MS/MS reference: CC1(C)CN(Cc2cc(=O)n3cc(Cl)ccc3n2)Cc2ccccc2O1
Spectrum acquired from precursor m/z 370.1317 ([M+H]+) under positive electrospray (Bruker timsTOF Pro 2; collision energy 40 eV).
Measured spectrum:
strong (>30%): 193.0166 [C9H6ClN2O+]
medium (5-30%): 264.0900 [C13H15ClN3O+] 165.0217 [C8H6ClN2+] 107.0495 [C7H7O+]
weak (<5%): 246.0798 [C13H13ClN3+] 219.0687
